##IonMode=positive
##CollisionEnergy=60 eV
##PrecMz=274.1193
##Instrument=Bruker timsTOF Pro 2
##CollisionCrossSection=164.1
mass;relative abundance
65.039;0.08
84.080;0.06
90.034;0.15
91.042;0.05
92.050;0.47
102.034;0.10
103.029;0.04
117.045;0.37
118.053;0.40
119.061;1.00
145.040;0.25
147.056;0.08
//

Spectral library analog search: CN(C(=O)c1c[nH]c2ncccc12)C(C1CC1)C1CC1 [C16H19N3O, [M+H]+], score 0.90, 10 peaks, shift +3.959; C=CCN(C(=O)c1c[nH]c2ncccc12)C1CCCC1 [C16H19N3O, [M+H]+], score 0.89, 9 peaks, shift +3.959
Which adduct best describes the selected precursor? [M+H]+
Monoisotopic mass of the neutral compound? 273.1113
Formula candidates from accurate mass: C14H15N3O3 (+2.5 ppm), C11H19N3O3S (-9.8 ppm), C7H20FN5OS2 (+9.9 ppm); 25 CHNOPSFCl formulas within 10 ppm
Based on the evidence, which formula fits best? C14H15N3O3
Peak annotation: 119.061 C7H7N2+; 118.053 C7H6N2+; 92.050 C6H6N+
Putative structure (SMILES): O=C(O)C1CCCN(C(=O)c2c[nH]c3ncccc23)C1
